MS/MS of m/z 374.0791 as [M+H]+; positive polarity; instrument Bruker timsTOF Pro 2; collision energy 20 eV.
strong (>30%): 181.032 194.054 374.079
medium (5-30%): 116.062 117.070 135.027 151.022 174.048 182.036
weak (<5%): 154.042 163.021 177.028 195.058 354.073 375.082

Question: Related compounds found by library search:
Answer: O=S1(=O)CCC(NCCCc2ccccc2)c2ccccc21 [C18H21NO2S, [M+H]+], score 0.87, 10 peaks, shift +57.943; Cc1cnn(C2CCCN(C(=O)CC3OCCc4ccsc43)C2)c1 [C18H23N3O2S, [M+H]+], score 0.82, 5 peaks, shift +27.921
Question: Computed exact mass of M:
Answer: 373.0708
Question: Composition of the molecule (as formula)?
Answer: C15H14F3N3O3S
Question: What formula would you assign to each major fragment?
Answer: 194.054 C6H7F3N3O+; 174.048 C6H6F2N3O+; 135.027 C8H7S+
Question: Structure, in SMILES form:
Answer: Cn1ncc(C(F)(F)F)c1C(=O)NC1CCS(=O)(=O)c2ccccc21
